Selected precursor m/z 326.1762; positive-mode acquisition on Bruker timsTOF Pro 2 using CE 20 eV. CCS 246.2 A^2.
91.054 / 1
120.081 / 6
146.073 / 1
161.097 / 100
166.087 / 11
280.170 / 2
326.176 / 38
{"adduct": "[M+H]+", "candidate_formulas": "C15H26F3NOS (+0.6 ppm), C10H24FN7O2S (-2.1 ppm), C20H23NO3 (+3.5 ppm), C15H29F2NS2 (-6.2 ppm), C10H27N7OS2 (-9.0 ppm); 28 CHNOPSFCl formulas within 10 ppm", "formula": "C20H23NO3", "rdbe": "10", "smiles": "COc1cccc2c1CCC(NC(Cc1ccccc1)C(=O)O)C2", "name": "(2R)-2-[(5-methoxy-1,2,3,4-tetrahydronaphthalen-2-yl)amino]-3-phenylpropanoic acid"}
